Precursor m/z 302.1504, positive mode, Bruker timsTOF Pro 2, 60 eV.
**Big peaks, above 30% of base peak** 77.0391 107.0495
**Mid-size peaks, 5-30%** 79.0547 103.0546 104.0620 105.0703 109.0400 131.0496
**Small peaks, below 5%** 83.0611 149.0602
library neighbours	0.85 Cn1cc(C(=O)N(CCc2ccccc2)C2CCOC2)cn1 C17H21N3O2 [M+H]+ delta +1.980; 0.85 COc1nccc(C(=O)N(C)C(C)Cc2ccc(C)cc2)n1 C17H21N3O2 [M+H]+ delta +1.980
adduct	[M+H]+
neutral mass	301.1426
candidate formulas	C9H19N9OS (-0.7 ppm), C16H19N3O3 (+1.6 ppm), C16H22ClF2N (+7.4 ppm), C9H24FN5OS2 (+8.3 ppm); 31 CHNOPSFCl formulas within 10 ppm
formula	C16H19N3O3
diagnostic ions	77.0391 = phenyl
rdbe	9
smiles	CCn1nc(C)cc1C(=O)NCc1ccc(CC(=O)O)cc1
